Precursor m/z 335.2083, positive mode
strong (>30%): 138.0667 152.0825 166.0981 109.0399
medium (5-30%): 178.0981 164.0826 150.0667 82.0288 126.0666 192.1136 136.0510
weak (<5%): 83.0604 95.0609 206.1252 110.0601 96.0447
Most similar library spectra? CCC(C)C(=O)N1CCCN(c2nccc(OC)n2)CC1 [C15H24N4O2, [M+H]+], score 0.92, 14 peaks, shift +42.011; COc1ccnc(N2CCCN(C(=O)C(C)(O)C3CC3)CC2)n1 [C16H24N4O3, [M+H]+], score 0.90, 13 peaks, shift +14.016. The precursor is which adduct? [M+H]+. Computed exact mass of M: 334.2005. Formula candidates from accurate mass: C10H26N10OS (-0.5 ppm), C17H26N4O3 (+1.6 ppm), C15H28F2N4S (+2.2 ppm), C15H31N2O4P (-3.4 ppm); 21 CHNOPSFCl formulas within 10 ppm. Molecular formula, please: C17H26N4O3. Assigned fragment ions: 178.0981 C9H12N3O+; 166.0981 C8H12N3O+; 164.0826 C8H10N3O+; 152.0825 C7H10N3O+; 150.0667 C7H8N3O+; 138.0667 C6H8N3O+; 109.0399 C5H5N2O+; 82.0288 C4H4NO+. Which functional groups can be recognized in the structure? amide, methoxy, pyrimidine. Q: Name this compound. 2-(cyclopropylmethoxy)-1-[4-(4-methoxypyrimidin-2-yl)-1,4-diazepan-1-yl]propan-1-one. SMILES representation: C(=O)(C(C)OCC1CC1)N1CCCN(c2nccc(OC)n2)CC1. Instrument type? Bruker timsTOF Pro 2. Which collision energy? 60 eV. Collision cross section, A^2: 169.7.
